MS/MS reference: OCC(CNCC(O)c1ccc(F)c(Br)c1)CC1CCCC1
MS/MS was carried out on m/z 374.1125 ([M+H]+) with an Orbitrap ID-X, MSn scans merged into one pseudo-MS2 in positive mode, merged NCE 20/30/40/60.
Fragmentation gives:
(67.0540, 11) <C5H7+> | (75.0229, 8) <C6H3+> | (79.0540, 7) <C6H7+> | (81.0697, 25) <C6H9+> | (96.0369, 22) <C6H5F+> | (102.0463, 6) | (119.0491, 5) <C8H7O+> | (121.0447, 19) <C8H6F+> | (122.0525, 100) <C8H7F+> | (136.0556, 6) <C8H7FN+> | (137.0634, 13) <C8H8FN+> | (200.9709, 79) <C8H7BrF+> | (215.9820, 12) <C8H8BrFN+> | (229.9977, 58) <C9H10BrFN+> | (356.1018, 20) <C17H24BrFNO+> | (374.1123, 39) <C17H26BrFNO2+>
